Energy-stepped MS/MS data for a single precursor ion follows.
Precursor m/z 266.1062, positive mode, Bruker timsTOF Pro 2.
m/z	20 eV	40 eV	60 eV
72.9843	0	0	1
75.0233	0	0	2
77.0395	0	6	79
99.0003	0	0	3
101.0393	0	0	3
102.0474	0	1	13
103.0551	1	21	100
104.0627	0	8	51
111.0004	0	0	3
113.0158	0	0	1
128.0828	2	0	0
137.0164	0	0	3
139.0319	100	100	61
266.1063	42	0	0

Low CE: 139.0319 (C8H8Cl+) most intense. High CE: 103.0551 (C8H7+) most intense.
Q: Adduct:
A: [M+H]+
Q: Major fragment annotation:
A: 139.0319 C8H8Cl+, 104.0627 C8H8+, 103.0551 C8H7+, 102.0474 C8H6+, 77.0395 C6H5+
Q: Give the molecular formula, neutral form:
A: C13H16ClN3O
Q: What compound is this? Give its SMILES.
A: Cc1ccc(Cl)cc1CNc1nnc(C(C)C)o1
